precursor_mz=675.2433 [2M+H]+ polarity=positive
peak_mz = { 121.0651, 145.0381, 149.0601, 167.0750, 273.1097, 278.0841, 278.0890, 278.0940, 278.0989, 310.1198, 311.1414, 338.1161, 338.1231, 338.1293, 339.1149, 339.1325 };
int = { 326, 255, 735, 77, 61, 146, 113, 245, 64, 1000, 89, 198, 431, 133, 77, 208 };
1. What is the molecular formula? C17H15N5O3
2. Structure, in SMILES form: COC(=O)c1ccc(CNC(=O)c2ccc(-n3cnnn3)cc2)cc1
3. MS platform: Bruker timsTOF Pro 2
4. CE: stepped 20/40/60 eV
